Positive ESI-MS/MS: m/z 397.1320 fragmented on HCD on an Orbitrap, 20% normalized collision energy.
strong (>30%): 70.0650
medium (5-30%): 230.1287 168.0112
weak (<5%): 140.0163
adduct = [M+H]+
neutral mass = 396.1256
precursor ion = C20H21N4O3S+
fragments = 230.1287 C13H16N3O+, 168.0112 C7H6NO2S+, 70.0650 C4H8N+
diagnostic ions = 70.0650 = pyrrolinium (proline/pyrrolidine immonium)
formula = C20H20N4O3S
rdbe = 13
groups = amide, benzene ring, pyrrolidine, thiophene
name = N-(2-{2-[3-(3-METHYLPHENYL)-1,2,4-OXADIAZOL-5-YL]PYRROLIDIN-1-YL}-2-OXOETHYL)THIOPHENE-2-CARBOXAMIDE
smiles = Cc1cccc(-c2noc(C3CCCN3C(=O)CNC(=O)c3cccs3)n2)c1
